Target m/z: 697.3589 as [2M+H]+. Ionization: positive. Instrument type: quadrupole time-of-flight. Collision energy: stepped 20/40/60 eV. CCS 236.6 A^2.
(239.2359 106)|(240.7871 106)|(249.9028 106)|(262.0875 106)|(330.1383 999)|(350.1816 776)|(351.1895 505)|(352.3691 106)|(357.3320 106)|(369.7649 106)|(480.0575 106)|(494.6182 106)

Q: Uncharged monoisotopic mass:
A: 348.1762
Q: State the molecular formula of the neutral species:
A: C18H22F2N4O
Q: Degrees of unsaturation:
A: 9
